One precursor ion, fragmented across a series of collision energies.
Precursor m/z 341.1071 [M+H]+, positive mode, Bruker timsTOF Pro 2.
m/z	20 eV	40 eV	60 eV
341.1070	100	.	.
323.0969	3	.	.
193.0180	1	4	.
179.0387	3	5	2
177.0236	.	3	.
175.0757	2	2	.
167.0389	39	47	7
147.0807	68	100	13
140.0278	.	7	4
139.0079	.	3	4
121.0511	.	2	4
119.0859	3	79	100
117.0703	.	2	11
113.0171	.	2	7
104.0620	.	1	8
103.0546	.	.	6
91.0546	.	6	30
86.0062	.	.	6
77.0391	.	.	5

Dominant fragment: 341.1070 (C17H17N4O2S+) at low energy, 119.0859 (C9H11+) at high energy.
What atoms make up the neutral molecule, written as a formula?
C17H16N4O2S
Predicted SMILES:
n12c(nc(NC(=O)C3COc4cc(C)c(C)cc43)c1C#N)SCC2
